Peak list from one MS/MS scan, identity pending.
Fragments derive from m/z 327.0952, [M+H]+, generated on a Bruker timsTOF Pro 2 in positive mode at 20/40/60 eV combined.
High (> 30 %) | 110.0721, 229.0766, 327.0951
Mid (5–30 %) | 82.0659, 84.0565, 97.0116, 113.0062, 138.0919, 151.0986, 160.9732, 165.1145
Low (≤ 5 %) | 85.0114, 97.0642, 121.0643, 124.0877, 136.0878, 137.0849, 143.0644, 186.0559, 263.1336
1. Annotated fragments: 229.0766 C8H13N4O2S+; 165.1145 C8H13N4+; 160.9732 C5H5O2S2+; 110.0721 C5H8N3+; 82.0659 C5H8N+
2. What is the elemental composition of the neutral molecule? C13H18N4O2S2
3. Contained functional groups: sulfonamide; piperidine; thiophene
4. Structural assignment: O=S(=O)(c1ccc(C)s1)N1CCC(c2n[nH]c(C)n2)CC1
5. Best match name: 4-(5-methyl-1H-1,2,4-triazol-3-yl)-1-[(5-methylthiophen-2-yl)sulfonyl]piperidine
